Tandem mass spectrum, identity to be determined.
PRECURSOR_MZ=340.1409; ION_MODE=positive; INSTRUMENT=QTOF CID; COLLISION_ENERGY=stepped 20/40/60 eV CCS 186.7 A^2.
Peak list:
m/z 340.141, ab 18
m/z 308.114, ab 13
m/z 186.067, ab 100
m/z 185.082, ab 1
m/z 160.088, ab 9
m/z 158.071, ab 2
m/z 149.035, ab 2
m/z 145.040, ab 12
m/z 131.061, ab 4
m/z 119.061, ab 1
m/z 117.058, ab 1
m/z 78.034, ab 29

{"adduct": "[M+H]+", "formula": "C17H17N5O3", "smiles": "COC(=O)c1cc(NC(=O)c2cnn(-c3ccccn3)c2C)cn1C", "name": "methyl 1-methyl-4-[5-methyl-1-(pyridin-2-yl)-1H-pyrazole-4-amido]-1H-pyrrole-2-carboxylate"}
